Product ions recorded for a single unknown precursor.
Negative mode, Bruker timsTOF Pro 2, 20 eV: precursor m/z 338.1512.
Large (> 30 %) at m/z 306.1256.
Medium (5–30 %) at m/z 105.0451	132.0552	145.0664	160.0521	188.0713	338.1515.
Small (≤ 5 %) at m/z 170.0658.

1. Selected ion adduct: [M-H]-
2. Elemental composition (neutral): C19H21N3O3
3. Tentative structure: CCc1c(C(=O)N2CC(OC)CC2c2ncc[nH]2)oc2ccccc12
4. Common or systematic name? 2-[(4R)-1-(3-ethyl-1-benzofuran-2-carbonyl)-4-methoxypyrrolidin-2-yl]-1H-imidazole
